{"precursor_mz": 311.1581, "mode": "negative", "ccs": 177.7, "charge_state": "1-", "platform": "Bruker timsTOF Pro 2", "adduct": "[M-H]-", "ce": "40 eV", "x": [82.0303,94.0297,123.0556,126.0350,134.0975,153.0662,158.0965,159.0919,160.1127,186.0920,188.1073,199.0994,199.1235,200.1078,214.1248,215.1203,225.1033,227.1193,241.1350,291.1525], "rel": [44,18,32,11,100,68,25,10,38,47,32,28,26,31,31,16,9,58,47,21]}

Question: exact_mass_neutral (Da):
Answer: 312.1649
Question: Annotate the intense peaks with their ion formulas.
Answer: 227.1193 C14H15N2O-; 153.0662 C7H9N2O2-; 134.0975 C9H12N-
Question: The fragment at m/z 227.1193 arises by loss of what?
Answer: C2H6F2O
Question: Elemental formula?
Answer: C16H22F2N2O2
Question: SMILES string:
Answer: CCc1cc(NC(=O)C2COCCN2CC(F)F)ccc1C
